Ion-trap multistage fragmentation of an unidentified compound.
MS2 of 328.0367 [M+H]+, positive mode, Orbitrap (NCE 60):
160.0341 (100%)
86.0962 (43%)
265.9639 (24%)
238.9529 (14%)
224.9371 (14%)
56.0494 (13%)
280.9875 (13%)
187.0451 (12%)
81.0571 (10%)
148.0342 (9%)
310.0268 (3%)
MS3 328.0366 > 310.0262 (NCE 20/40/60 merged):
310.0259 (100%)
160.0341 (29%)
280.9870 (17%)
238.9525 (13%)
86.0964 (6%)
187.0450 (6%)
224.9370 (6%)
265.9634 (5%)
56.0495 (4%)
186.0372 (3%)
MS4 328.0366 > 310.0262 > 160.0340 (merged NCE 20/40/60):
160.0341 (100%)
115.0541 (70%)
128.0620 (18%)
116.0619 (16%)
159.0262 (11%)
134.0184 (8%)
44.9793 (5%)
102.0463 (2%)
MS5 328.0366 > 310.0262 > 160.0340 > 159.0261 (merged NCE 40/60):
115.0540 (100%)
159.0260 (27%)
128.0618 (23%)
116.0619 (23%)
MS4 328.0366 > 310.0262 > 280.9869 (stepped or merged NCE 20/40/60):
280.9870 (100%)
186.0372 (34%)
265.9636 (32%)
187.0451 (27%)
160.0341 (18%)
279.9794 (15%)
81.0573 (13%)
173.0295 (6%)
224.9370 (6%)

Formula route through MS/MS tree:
C14H19BrNOS+ -(H2O)-> C14H17BrNS+ -(C4H9BrN)-> C10H8S+ -(H)-> C10H7S+
C14H19BrNOS+ -(H2O)-> C14H17BrNS+ -(C2H5)-> C12H12BrNS+
Q: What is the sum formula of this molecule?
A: C14H18BrNOS
Q: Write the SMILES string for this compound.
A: CCN(CC)CC(O)c1cc2cc(Br)ccc2s1
Q: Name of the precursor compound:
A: 1-(5-bromo-1-benzothien-2-yl)-2-(diethylamino)ethanol
